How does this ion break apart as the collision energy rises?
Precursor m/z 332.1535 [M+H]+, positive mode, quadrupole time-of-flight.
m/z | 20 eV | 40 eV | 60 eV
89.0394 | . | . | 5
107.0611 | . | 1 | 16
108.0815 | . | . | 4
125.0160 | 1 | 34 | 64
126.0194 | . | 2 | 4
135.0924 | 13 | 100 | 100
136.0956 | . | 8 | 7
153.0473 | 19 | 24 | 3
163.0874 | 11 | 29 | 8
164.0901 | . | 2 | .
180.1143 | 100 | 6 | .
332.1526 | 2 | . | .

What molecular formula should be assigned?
C18H22ClN3O
Enter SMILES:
CC(C)(NC(=O)Cc1n[nH]c2c1CCCC2)c1cccc(Cl)c1
What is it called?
N-[2-(3-chlorophenyl)propan-2-yl]-2-(4,5,6,7-tetrahydro-1H-indazol-3-yl)acetamide
